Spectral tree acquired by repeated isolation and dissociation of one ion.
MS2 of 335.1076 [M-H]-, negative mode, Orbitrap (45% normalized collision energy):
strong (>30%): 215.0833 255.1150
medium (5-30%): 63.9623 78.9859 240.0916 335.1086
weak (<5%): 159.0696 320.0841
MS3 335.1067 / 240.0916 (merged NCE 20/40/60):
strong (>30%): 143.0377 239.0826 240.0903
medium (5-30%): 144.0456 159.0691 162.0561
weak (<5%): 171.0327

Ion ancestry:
C16H19N2O4S-, minus C2H7O2S gives C14H12N2O2-
Neutral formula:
C16H20N2O4S
Enter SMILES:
CC1(C)C(=O)Nc2ccc(C(=O)N3CCC(S(C)(=O)=O)C3)cc21
Compound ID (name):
5-(3-methanesulfonylpyrrolidine-1-carbonyl)-3,3-dimethyl-2,3-dihydro-1H-indol-2-one
